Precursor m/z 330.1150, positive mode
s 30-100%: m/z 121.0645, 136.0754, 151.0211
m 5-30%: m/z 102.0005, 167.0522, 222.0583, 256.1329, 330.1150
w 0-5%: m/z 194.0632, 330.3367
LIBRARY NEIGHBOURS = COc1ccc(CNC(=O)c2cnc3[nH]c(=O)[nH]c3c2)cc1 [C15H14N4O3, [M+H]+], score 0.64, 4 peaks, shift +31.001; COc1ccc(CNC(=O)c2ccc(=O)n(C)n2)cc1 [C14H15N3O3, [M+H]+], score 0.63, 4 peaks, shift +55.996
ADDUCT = [M+H]+
FORMULA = C18H19NO3S
FRAGMENTS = 256.1329 C16H18NO2+; 222.0583 C11H12NO2S+; 151.0211 C8H7OS+; 136.0754 C8H10NO+; 121.0645 C8H9O+
SMILES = C1SC(c2ccc(OC)cc2)N(Cc2cccc(OC)c2)C1=O
INSTRUMENT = Orbitrap ID-X
COLLISION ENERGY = 20% (normalized)
